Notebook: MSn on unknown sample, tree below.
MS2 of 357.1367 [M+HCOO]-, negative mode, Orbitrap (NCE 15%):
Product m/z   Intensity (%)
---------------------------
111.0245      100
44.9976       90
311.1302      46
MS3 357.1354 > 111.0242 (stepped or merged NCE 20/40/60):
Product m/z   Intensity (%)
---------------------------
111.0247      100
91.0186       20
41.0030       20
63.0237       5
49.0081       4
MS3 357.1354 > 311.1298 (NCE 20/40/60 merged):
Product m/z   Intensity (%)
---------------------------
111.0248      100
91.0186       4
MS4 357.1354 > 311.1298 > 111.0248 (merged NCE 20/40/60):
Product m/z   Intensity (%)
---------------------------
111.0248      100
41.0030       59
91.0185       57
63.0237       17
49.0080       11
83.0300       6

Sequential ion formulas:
C18H18FN4O3- -(CH2O2)-> C17H16FN4O- -(C11H12N4)-> C6H4FO-
Q: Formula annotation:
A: C17H17FN4O
Q: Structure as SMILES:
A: Fc1ccc(OCCNc2nccn3nc(C4CC4)cc23)cc1
